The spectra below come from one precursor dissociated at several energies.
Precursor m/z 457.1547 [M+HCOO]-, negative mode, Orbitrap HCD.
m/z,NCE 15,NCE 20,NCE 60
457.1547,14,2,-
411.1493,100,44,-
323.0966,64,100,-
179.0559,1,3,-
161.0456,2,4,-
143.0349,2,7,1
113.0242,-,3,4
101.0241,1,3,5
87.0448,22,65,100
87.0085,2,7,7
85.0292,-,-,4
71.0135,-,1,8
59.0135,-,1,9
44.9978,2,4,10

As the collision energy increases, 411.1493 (C16H27O12-) gives way to 87.0448 (C4H7O2-) as the dominant ion.
formula	C16H28O12
smiles	CC(C)C(=O)OC1C(O)C(CO)OC(OC2OC(CO)C(O)C(O)C2O)C1O
